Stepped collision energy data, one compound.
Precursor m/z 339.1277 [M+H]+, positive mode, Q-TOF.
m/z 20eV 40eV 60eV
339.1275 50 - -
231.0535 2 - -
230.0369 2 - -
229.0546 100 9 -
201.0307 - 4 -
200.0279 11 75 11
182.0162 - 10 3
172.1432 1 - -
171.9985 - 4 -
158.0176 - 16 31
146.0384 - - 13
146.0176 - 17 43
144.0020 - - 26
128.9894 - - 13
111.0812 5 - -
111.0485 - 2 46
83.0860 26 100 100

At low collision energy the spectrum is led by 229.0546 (C10H11ClFN2O+); at high energy, 83.0860 (C6H11+) takes over.
Q: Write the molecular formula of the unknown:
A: C17H20ClFN2O2
Q: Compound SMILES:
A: O=C(Nc1cccc(F)c1Cl)C1CN(C(=O)C2CCCCC2)C1
